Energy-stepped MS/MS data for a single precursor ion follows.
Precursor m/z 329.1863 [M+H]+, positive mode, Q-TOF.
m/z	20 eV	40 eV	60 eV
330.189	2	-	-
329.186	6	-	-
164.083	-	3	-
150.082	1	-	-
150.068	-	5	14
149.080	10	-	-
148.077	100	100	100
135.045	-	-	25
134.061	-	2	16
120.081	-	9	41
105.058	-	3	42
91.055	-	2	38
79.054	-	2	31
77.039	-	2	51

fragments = 150.068 C9H10O2+; 148.077 C9H10NO+; 135.045 C8H7O2+; 134.061 C8H8NO+; 120.081 C8H10N+; 105.058 C7H7N+; 91.055 C7H7+; 79.054 C6H7+
formula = C19H24N2O3
smiles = COc1ccc(OC)c(CCNC(=O)c2ccc(N(C)C)cc2)c1
